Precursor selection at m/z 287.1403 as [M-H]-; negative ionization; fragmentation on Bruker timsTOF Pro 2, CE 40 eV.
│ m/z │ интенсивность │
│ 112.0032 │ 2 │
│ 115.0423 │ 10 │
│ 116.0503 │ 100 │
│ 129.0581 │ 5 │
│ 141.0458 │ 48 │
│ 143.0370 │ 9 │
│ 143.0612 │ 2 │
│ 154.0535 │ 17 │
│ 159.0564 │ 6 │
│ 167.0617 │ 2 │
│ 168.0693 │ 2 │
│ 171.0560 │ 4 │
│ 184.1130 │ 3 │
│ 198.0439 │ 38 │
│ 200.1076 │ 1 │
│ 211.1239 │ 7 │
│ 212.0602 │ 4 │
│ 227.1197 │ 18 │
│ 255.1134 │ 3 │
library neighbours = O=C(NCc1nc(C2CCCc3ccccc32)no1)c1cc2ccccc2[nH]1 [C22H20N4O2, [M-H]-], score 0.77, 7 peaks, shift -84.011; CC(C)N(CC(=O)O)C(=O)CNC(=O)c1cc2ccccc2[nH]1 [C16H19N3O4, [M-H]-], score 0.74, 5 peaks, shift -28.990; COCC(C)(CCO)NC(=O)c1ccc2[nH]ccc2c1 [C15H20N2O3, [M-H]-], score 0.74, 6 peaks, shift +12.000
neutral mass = 288.1474
formula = C16H20N2O3
fragments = 227.1197 C14H15N2O-, 211.1239 C14H15N2-, 198.0439 C11H6N2O2-, 154.0535 C10H6N2-, 143.0370 C9H5NO-, 141.0458 C9H5N2-, 116.0503 C8H6N-, 115.0423 C8H5N-
rdbe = 8
groups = ester, amide, methoxy, benzene ring, indole
smiles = COC(=O)C(CC(C)C)NC(=O)c1cc2ccccc2[nH]1
